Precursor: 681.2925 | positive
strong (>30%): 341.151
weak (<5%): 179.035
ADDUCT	[2M+H]+
FORMULA	C19H20N2O4
FRAGMENTS	341.151 C19H21N2O4+
INSTRUMENT	Bruker timsTOF Pro 2
COLLISION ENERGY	20 eV
CCS	243.8
